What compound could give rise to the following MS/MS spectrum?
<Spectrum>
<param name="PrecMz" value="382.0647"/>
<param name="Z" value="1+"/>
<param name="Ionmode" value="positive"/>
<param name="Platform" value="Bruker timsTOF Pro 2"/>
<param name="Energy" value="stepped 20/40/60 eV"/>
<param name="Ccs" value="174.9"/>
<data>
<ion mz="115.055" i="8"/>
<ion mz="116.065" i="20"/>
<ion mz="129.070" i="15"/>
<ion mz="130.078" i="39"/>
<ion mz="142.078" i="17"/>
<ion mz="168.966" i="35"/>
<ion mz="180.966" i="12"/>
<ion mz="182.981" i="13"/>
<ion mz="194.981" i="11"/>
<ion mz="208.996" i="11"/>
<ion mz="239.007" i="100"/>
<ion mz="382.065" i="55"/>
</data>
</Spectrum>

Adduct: [M+H]+
Formula: C17H20BrNO4
Smiles: O=C(O)C1CCN(C(=O)C2(c3cccc(Br)c3)CCOCC2)C1
Name: 1-[4-(3-bromophenyl)oxane-4-carbonyl]pyrrolidine-3-carboxylic acid
